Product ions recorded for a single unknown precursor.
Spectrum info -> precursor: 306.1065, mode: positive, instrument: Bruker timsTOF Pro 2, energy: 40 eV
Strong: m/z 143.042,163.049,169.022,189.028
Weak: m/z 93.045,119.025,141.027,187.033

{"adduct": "[M+H]+", "fragments": "189.028 C7H4F3N2O+, 163.049 C6H6F3N2+", "formula": "C12H14F3N3O3", "rdbe": "6", "smiles": "O=C(Nc1ccc(C(F)(F)F)nc1)NC1(CO)CCOC1"}
